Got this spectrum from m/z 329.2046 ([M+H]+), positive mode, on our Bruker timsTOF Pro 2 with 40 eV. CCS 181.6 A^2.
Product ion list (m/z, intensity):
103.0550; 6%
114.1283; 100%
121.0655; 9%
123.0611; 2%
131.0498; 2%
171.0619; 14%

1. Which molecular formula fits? C17H26F2N2O2
2. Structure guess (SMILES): N(C)C(CC(C)(C)C)C(=O)NC(C)c1cccc(OC(F)F)c1
3. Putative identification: N-{1-[3-(difluoromethoxy)phenyl]ethyl}-4,4-dimethyl-2-(methylamino)pentanamide
